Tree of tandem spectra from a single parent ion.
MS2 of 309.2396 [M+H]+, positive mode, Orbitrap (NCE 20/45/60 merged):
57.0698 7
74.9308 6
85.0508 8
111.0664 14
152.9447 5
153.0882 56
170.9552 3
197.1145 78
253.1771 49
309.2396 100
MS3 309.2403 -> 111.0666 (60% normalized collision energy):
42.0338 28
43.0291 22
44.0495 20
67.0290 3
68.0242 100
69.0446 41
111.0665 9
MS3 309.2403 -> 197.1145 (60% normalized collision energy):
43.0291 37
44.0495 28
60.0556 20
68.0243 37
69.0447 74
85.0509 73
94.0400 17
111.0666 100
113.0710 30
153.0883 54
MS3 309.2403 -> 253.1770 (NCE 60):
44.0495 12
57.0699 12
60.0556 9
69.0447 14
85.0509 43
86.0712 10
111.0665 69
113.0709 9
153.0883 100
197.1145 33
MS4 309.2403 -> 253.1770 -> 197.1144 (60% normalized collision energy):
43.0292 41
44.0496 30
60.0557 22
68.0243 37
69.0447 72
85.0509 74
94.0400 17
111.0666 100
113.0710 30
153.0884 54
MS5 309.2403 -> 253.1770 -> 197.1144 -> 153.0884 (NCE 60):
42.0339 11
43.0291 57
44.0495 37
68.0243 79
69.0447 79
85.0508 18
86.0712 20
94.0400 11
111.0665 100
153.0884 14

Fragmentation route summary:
C15H29N6O+ -(C8H16)-> C7H13N6O+
C15H29N6O+ -(C4H8)-> C11H21N6O+ -(C4H8)-> C7H13N6O+ -(C2H4O)-> C5H9N6+
1. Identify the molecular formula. C15H28N6O
2. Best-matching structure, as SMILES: CCC(C)Nc1nc(NC(C)(C)C)nc(N2CCOCC2)n1
